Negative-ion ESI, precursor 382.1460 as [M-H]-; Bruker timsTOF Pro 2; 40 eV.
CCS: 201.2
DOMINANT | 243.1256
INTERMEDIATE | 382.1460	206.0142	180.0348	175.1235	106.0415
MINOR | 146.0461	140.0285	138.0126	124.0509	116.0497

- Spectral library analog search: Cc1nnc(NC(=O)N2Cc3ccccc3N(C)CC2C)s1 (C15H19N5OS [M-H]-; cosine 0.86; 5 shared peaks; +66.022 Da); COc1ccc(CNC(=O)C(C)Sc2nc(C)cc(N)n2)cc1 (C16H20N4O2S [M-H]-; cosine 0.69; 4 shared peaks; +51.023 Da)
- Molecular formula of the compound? C18H21N7OS
- Determine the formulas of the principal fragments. 206.0142 C7H4N5OS-; 180.0348 C6H6N5S-; 175.1235 C11H15N2-
- Give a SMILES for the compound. Cc1[nH]ncc1-c1nnc(NC(=O)N2Cc3ccccc3N(C)CC2C)s1
